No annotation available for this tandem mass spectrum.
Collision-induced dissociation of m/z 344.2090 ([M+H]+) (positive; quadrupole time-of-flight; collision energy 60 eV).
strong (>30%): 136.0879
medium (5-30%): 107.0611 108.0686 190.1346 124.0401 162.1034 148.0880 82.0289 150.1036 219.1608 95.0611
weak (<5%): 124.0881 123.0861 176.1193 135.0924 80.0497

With [M+H]+ as the ion type, we get M = 344.2090 - 1.0073 = 343.2017.
Within 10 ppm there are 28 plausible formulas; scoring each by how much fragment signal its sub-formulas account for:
C15H26FN5O3 -0.7 ppm, 99%
C18H25N5O2 +2.6 ppm, 99%
C15H29N5O2S -7.2 ppm, 99%
Candidate C18H25N5O2 preferred (+2.6 ppm, RDBE 9); candidates such as C15H26FN5O3 achieve the same coverage only with more heteroatom kinds.
The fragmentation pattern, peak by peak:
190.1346 C11H16N3+, loss of C7H10N2O2
136.0879 C7H10N3+, loss of C11H16N2O2
124.0401 C6H6NO2+, loss of C12H20N4
108.0686 C6H8N2+, loss of C12H18N3O2
107.0611 C6H7N2+, loss of C12H19N3O2
Substructure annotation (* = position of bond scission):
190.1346 *C1CCN(c2cc(C)nc(C)n2)CC1
124.0401 *C(=O)c1c(C)noc1C
108.0686 *c1cc(C)nc(C)n1
107.0611 *c1cc(C)nc(C)n1
The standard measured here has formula C18H25N5O2 and structure Cc1cc(N2CCC(N(C)C(=O)c3c(C)noc3C)CC2)nc(C)n1.
